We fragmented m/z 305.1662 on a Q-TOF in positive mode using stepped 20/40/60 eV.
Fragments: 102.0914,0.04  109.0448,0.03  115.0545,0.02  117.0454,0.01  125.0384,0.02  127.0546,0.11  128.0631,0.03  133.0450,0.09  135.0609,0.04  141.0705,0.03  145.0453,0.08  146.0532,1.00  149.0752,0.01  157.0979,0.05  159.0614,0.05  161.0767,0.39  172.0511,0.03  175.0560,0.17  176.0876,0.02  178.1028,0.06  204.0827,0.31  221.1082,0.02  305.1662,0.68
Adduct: [M+H]+
Formula: C17H21FN2O2
Smiles: O=C(NCC1CCCO1)N1CC=C(c2ccc(F)cc2)CC1
